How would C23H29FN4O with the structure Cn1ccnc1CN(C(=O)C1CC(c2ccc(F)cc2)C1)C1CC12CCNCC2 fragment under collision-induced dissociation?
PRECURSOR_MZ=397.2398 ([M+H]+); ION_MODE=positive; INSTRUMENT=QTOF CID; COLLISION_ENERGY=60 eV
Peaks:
83.061 : 0.054
95.061 : 1.000
96.081 : 0.026
108.081 : 0.023
109.046 : 0.361
110.097 : 0.096
129.071 : 0.050
134.053 : 0.066
147.061 : 0.041
149.077 : 0.156
CCS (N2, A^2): 197.8
